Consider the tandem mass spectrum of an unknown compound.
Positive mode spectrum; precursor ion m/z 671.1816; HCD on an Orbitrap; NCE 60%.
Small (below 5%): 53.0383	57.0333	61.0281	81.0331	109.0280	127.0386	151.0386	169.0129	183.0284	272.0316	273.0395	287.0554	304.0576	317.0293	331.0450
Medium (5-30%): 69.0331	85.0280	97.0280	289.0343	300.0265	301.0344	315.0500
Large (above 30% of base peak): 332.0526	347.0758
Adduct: [M+H]+
Formula: C29H34O18
Name: Limocitrin 3-O-sophoroside
Smiles: c1(O)ccc(-c2oc3c(OC)c(O)cc(O)c3c(=O)c2OC2OC(CO)C(O)C(O)C2OC2OC(CO)C(O)C(O)C2O)cc1OC
Reported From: Paeonia tenuifolia
